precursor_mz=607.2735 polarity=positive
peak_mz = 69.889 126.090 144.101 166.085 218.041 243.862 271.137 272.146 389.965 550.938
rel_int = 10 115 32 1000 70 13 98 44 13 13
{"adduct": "[2M+Na]+", "neutral_mass": "292.1423", "formula": "C15H20N2O4", "smiles": "c1coc2c1C(C(=O)O)N(C(=O)C1(CN(C)C)CC1)CC2", "name": "5-{1-[(dimethylamino)methyl]cyclopropanecarbonyl}-4H,5H,6H,7H-furo[3,2-c]pyridine-4-carboxylic acid", "instrument": "Bruker timsTOF Pro 2", "collision_energy": "60 eV", "ccs": "234.3"}
